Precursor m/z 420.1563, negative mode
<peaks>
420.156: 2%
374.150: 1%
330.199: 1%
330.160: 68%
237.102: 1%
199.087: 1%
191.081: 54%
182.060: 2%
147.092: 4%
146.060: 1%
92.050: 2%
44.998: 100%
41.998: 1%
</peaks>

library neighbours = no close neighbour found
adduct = [M+HCOO]-
candidate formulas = C22H21N3O3 (-0.5 ppm), C14H31ClNO6P (+0.9 ppm), C11H26FN5O6S (-1.8 ppm), C16H32Cl2FNOS (+4.1 ppm), C15H32ClFNO2PS (+4.5 ppm); 42 CHNOPSFCl formulas within 5 ppm
formula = C22H21N3O3
precursor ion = C23H22N3O5-
smiles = O=C(NCc1cccc2ccccc12)NCC1CN(c2ccccc2)C(=O)O1
instrument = Orbitrap ID-X
collision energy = NCE 20%
